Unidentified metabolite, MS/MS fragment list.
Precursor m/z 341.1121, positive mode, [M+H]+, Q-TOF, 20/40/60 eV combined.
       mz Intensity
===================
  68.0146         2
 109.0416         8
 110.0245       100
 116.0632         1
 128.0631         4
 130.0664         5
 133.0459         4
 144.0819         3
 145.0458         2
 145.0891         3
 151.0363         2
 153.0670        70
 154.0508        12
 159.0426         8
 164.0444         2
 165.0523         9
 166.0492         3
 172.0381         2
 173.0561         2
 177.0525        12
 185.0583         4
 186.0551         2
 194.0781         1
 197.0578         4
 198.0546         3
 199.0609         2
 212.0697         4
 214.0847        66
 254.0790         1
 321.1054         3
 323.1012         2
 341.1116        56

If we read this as [M+H]+, the neutral should be 341.1121 - 1.0073 = 340.1048 Da.
Tolerance 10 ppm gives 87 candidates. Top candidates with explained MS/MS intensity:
C12H17N6O4P -0.2 ppm, 98%
C11H13FN8O4 +1.3 ppm, 99%
C16H18F2N2O2S -2.6 ppm, 100%
C16H15F3N2O3 +4.0 ppm, 100%
C16H15F3N2O3 and C16H18F2N2O2S tie on the fragments. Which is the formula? C16H15F3N2O3 (+4.0 ppm, RDBE 9).
Diagnostic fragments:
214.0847 C11H11F3N+, loss of C5H5NO3
212.0697 C13H10NO2+, loss of C3H6F3NO
197.0578 C11H8F3+, loss of C5H8N2O3
185.0583 C10H8F3+, loss of C6H8N2O3
177.0525 C8H8F3O+, loss of C8H8N2O2
159.0426 C8H6F3+, loss of C8H10N2O3
154.0508 C7H8NO3+, loss of C9H8F3N
Spectrum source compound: c1(C)ocnc1C(=O)N1CCOC(c2ccc(C(F)(F)F)cc2)C1, C16H15F3N2O3.
